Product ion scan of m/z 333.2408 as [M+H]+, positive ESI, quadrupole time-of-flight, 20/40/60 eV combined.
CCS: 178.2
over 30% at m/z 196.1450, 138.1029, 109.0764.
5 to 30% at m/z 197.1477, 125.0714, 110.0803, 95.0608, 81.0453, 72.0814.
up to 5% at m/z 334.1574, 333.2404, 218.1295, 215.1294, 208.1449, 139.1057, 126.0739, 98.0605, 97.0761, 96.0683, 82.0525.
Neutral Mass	332.2325
Formula	C17H28N6O
Fragments	208.1449 C11H18N3O+, 196.1450 C10H18N3O+, 138.1029 C7H12N3+, 125.0714 C6H9N2O+, 109.0764 C6H9N2+, 95.0608 C5H7N2+, 81.0453 C4H5N2+, 72.0814 C4H10N+
Name	[(1-ethyl-1H-pyrazol-5-yl)methyl]({[(2S,3S)-4-ethyl-3-(1-methyl-1H-pyrazol-4-yl)morpholin-2-yl]methyl})amine
Smiles	C(C)N1CCOC(CNCc2ccnn2CC)C1c1cnn(C)c1
